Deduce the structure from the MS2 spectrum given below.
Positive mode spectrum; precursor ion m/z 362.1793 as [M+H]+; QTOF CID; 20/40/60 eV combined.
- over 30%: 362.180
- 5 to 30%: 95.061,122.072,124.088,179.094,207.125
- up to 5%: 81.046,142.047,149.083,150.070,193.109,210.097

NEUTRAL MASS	361.1714
PRECURSOR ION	C18H22F2N5O+
FRAGMENTS	207.125 C10H15N4O+; 179.094 C8H11N4O+
FORMULA	C18H21F2N5O
RDBE	10
GROUPS	amide; aniline nitrogen; benzene ring; pyrimidine; aryl fluoride
SMILES	CNc1nc(C)cc(C(=O)N2CCCN(c3ccc(F)c(F)c3)CC2)n1
